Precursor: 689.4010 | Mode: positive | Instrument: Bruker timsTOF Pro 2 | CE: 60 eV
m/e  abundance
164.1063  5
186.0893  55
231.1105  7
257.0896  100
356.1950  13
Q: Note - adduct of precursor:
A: [2M+Na]+
Q: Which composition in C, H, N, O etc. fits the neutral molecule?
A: C18H27N3O3
Q: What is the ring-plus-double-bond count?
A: 7
Q: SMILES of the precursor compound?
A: CCOc1ccccc1NC(C)C(=O)NC(=O)NC1CCCCC1
